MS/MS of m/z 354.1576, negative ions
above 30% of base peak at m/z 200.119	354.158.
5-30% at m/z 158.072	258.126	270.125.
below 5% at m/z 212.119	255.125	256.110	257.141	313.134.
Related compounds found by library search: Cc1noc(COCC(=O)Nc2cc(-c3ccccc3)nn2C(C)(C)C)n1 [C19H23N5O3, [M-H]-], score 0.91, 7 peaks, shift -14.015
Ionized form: [M-H]-
What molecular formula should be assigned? C18H21N5O3
What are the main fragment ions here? 258.126 C14H16N3O2-; 200.119 C12H14N3-; 158.072 C9H8N3-
Rings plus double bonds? 11
What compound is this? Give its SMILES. Cc1noc(COCC(=O)Nc2cc(-c3ccccc3)nn2C(C)C)n1
MS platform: Bruker timsTOF Pro 2
CE: 20 eV
Collision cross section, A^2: 197.4
